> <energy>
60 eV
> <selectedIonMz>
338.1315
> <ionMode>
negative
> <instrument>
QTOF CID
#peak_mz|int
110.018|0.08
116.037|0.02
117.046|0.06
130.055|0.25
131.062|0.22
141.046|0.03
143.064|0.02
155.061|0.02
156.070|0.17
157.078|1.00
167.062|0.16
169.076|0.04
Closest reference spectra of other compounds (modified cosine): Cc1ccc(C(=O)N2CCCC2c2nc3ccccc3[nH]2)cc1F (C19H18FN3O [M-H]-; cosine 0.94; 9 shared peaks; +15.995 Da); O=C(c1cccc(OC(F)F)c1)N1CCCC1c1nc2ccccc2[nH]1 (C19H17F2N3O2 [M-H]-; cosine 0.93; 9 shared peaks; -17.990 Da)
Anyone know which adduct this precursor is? [M-H]-
Candidate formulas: C19H18FN3O2 (+1.4 ppm), C14H18F5N3O (+5.2 ppm), C12H15F2N9O (+5.9 ppm), C13H23ClFN3O4 (+7.9 ppm), C14H16F3N7 (-9.3 ppm); 48 CHNOPSFCl formulas within 10 ppm
Suggest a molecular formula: C19H18FN3O2
For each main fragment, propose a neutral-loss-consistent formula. 169.076 C11H9N2-, 167.062 C11H7N2-, 156.070 C10H8N2-, 131.062 C8H7N2-, 117.046 C7H5N2-
Annotated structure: COc1ccc(C(=O)N2CCCC2c2nc3ccccc3[nH]2)cc1F
